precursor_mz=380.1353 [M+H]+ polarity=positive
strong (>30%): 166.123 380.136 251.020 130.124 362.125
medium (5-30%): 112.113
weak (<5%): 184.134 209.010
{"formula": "C16H21ClF3N3O2", "fragments": "362.125 C16H20ClF3N3O+, 251.020 C9H7ClF3N2O+, 130.124 C7H16NO+", "smiles": "CC(C)(O)C1CCCN1C(=O)CCNc1ncc(C(F)(F)F)cc1Cl", "name": "3-{[3-chloro-5-(trifluoromethyl)pyridin-2-yl]amino}-1-[2-(2-hydroxypropan-2-yl)pyrrolidin-1-yl]propan-1-one", "instrument": "Bruker timsTOF Pro 2", "collision_energy": "20 eV", "ccs": "185.2"}
